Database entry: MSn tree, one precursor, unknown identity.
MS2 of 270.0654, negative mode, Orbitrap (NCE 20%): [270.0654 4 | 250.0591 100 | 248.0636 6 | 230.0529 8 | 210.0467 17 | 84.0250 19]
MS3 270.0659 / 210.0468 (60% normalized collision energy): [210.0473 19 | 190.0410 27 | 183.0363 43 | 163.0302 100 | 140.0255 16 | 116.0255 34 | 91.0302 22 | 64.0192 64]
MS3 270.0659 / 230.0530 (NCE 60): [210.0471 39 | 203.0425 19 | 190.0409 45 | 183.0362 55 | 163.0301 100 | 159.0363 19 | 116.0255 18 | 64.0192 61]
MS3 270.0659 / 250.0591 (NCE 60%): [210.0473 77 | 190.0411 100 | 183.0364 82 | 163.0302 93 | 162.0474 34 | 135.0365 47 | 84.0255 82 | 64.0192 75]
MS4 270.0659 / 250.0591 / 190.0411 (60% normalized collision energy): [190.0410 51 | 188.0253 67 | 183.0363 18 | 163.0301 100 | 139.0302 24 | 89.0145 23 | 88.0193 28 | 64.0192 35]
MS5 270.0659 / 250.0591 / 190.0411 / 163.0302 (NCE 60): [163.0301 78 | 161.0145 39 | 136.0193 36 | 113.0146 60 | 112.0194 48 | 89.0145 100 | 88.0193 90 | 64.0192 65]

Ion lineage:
C12H8F4N3-, minus F3H3 gives C12H5FN3-
C12H8F4N3-, minus F2H2 gives C12H6F2N3-
C12H8F4N3-, minus FH gives C12H7F3N3-, minus F3H3 gives C12H4N3-, minus CHN gives C11H3N2-
ADDUCT: [M-H]-
FORMULA: C12H9F4N3
SMILES: Fc1ccc2ncnc(NC3CC3C(F)(F)F)c2c1
